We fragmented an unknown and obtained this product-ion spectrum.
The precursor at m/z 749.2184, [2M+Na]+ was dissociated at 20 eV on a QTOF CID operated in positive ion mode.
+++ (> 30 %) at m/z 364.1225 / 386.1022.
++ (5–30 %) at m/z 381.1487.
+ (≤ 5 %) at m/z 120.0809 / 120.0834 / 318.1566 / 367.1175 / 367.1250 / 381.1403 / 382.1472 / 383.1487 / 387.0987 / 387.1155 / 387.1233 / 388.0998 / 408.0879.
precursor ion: C36H42N2NaO10S2+
fragments: 120.0809 C8H10N+
formula: C18H21NO5S
rdbe: 9
smiles: COc1ccc(S(=O)(=O)NC(Cc2ccccc2)C(=O)O)c(C)c1C
